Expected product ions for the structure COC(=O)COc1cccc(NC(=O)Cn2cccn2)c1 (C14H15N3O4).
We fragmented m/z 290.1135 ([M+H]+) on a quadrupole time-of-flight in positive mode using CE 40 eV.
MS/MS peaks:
mass: 194.0815 y: 15 id: C10H12NO3+; mass: 162.0550 y: 3 id: C9H8NO2+; mass: 136.0757 y: 5 id: C8H10NO+; mass: 134.0604 y: 13 id: C8H8NO+; mass: 132.0451 y: 5 id: C8H6NO+; mass: 122.0605 y: 9 id: C7H8NO+; mass: 121.0525 y: 4 id: C7H7NO+; mass: 106.0655 y: 17 id: C7H8N+; mass: 104.0500 y: 7 id: C7H6N+; mass: 93.0576 y: 4 id: C6H7N+; mass: 81.0452 y: 100 id: C4H5N2+; mass: 79.0549 y: 3 id: C6H7+; mass: 77.0393 y: 2 id: C6H5+
Ion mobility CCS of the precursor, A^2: 162.2
